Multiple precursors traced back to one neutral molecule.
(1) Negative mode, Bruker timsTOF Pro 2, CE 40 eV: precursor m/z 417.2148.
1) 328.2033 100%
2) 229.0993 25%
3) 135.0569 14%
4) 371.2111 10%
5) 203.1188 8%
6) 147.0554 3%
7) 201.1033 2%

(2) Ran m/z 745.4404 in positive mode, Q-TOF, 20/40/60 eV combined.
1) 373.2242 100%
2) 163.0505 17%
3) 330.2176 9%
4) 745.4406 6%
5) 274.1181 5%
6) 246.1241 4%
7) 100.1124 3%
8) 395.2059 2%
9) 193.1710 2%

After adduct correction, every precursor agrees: 372.2166 from 417.2148 as [M+HCOO]-, 372.2166 from 745.4404 as [2M+H]+.
Formula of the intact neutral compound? C20H28N4O3. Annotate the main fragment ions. from the [2M+H]+ precursor, 373.2242 C20H29N4O3+; 330.2176 C19H28N3O2+; 274.1181 C14H16N3O3+; 246.1241 C13H16N3O2+; 163.0505 C8H7N2O2+. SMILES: CC1CCCN(C(=O)C2CCN(C(=O)c3cccc(NC(N)=O)c3)CC2)C1.
